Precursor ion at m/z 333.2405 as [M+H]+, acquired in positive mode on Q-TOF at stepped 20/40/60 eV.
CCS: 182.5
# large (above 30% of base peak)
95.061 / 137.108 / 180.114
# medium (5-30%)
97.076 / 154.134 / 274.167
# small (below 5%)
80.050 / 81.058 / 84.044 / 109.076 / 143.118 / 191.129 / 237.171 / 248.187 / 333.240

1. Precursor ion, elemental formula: C17H29N6O+
2. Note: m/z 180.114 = C9H14N3O+
3. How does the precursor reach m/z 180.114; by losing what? C8H15N3
4. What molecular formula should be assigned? C17H28N6O
5. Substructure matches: urea, pyrazole
6. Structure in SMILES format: CCCN(Cc1cnn(C)c1)C(=O)NC(C)Cn1nc(C)cc1C
